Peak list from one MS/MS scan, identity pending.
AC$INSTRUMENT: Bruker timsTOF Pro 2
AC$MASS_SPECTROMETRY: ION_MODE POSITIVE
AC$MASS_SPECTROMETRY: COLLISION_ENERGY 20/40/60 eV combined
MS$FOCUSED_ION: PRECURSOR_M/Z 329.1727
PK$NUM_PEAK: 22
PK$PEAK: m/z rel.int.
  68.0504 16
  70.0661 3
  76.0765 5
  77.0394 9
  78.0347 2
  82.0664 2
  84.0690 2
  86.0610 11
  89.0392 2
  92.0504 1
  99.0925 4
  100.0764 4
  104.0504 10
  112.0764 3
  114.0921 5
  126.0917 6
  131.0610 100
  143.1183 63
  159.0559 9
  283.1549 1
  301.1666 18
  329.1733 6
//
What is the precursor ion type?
[M+H]+
What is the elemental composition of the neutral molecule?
C16H20N6O2
Propose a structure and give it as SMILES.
CN1CCOC2CN(C(=O)Cc3ccc(-n4cnnn4)cc3)CC21
